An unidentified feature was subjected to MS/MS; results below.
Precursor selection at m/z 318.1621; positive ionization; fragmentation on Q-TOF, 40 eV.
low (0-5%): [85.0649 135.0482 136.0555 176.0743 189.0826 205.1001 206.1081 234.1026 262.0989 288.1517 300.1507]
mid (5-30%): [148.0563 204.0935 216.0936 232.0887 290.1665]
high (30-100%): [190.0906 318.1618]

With [M+H]+ as the ion type, we get M = 318.1621 - 1.0073 = 317.1548.
Of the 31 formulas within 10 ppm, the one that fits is C17H20FN3O2 (+2.7 ppm, RDBE 9).
Consistent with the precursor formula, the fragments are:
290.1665 C16H21FN3O+, loss of carbon monoxide (CO)
232.0887 C12H11FN3O+, loss of C5H10O
216.0936 C12H11FN3+, loss of C5H10O2
204.0935 C11H11FN3+, loss of C6H10O2
190.0906 C11H11FN2+, loss of C6H10NO2
148.0563 C9H7FN+, loss of C8H14N2O2
135.0482 C8H6FN+, loss of C9H15N2O2
Interpreted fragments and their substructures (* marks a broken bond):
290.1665 *CC(C)C(*)C(=O)NCc1ccc(-n2ccnc2C)c(F)c1
232.0887 *C(=O)NCc1ccc(-n2ccnc2C)c(F)c1
204.0935 *NCc1ccc(-n2ccnc2C)c(F)c1
190.0906 *Cc1ccc(-n2ccnc2C)c(F)c1
Verdict: (2S,3R)-N-{[3-fluoro-4-(2-methyl-1H-imidazol-1-yl)phenyl]methyl}-3-methyloxolane-2-carboxamide, formula C17H20FN3O2, SMILES Cc1nccn1-c1ccc(CNC(=O)C2OCCC2C)cc1F.
